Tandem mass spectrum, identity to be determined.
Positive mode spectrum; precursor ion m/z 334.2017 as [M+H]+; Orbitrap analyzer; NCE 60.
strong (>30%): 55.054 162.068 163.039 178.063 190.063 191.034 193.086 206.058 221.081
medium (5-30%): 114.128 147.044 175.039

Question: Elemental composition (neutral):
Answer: C19H27NO4
Question: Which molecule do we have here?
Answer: Cinoctramide
Question: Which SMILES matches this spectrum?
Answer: COc1cc(C=CC(=O)N2CCCCCCC2)cc(OC)c1OC
